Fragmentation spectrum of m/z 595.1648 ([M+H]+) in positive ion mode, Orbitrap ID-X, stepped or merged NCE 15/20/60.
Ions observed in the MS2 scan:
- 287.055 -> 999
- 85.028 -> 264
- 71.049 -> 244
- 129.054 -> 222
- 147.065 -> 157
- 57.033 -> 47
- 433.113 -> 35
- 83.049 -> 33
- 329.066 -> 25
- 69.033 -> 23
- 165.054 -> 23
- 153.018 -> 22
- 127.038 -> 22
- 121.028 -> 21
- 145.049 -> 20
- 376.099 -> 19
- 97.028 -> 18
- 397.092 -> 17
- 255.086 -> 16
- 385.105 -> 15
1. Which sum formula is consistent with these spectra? C27H30O15
2. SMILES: CC1OC(Oc2c(-c3ccc(O)cc3)oc3cc(O)cc(O)c3c2=O)C(OC2OC(CO)C(O)C(O)C2O)C(O)C1O
3. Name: Kaempferol-3-O-glucosyl(1-2)rhamnoside
4. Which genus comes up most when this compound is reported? Ginkgo
